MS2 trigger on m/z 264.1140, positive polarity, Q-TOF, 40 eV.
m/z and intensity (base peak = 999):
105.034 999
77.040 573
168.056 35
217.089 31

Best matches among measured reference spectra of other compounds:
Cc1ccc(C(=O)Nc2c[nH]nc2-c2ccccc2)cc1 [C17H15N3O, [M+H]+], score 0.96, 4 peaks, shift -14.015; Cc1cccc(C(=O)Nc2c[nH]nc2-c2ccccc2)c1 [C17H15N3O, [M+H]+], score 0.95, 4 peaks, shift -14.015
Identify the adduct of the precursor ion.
[M+H]+
What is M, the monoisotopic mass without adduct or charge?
263.1059
Based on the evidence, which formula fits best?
C16H13N3O
Top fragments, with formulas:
168.056 C10H6N3+; 105.034 C7H5O+; 77.040 C6H5+
What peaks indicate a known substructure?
105.034 = benzoyl, 77.040 = phenyl
Give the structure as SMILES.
O=C(Nc1c[nH]nc1-c1ccccc1)c1ccccc1
